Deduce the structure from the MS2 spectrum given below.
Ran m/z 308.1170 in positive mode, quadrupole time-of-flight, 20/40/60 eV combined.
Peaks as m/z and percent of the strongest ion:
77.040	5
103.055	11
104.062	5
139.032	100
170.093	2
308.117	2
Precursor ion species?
[M+H]+
Elemental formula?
C15H18ClN3O2
Structure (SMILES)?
Cc1cc(Cl)ccc1CN1CCN2C(=O)C(=O)NCC2C1
State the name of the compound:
8-[(4-chloro-2-methylphenyl)methyl]-octahydro-1H-[1,4]diazino[1,2-a]pyrazine-3,4-dione
